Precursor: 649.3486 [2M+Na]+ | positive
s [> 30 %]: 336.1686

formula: C18H23N3O2
precursor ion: C36H46N6NaO4+
fragments: 336.1686 C18H23N3NaO2+
instrument: Bruker timsTOF Pro 2
collision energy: stepped 20/40/60 eV
ccs: 272.8
